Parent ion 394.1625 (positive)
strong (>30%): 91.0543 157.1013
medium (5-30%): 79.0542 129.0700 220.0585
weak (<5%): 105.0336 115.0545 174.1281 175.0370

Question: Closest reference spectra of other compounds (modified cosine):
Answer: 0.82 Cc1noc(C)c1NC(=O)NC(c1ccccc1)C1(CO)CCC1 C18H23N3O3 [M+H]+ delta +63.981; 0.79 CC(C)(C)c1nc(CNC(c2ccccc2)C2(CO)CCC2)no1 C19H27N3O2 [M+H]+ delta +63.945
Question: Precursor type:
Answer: [M+H]+
Question: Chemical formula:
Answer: C21H22F3NO3
Question: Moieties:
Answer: amide, alcohol, benzene ring, trifluoromethyl
Question: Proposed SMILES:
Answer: OC1(c2ccccc2)CCC(NC(=O)Cc2ccc(OC(F)(F)F)cc2)CC1
Question: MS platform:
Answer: Orbitrap ID-X
Question: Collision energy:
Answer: NCE 30
